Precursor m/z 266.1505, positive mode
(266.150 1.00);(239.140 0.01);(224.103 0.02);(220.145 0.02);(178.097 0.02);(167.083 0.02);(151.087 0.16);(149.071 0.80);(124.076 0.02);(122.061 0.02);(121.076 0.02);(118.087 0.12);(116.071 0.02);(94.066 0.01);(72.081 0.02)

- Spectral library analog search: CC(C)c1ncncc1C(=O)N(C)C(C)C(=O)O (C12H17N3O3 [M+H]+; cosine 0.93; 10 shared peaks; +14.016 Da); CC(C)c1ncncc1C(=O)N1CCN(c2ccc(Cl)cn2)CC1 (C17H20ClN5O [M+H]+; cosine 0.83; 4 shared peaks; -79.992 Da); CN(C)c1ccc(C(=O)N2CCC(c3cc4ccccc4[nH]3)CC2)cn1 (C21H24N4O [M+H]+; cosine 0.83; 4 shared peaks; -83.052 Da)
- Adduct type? [M+H]+
- Candidate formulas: C13H19N3O3 (+2.2 ppm), C11H21F2N3S (+3.0 ppm), C11H16FN7 (-7.2 ppm), C13H19F4N (-8.1 ppm), C13H22ClF2N (+8.8 ppm); 10 CHNOPSFCl formulas within 10 ppm
- Formula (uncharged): C13H19N3O3
- Give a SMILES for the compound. CCCN(CC(=O)O)C(=O)c1cncnc1C(C)C
- Which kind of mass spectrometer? Bruker timsTOF Pro 2
- Which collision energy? 20 eV
- Collision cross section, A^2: 163.5
